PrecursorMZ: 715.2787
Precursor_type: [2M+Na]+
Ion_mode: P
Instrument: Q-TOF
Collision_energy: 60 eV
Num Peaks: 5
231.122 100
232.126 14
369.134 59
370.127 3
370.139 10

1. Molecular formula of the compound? C17H19FN4O3
